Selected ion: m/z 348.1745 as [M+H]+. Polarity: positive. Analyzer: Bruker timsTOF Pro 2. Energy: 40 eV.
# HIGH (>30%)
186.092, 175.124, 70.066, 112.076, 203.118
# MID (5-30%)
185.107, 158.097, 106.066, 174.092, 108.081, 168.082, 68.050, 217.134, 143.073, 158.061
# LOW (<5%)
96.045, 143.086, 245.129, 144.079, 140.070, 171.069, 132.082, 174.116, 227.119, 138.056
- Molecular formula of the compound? C18H25N3O2S
- Tentative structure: CC(=O)N1CCCC1C(=O)Nc1cccc(CN2CCSCC2)c1
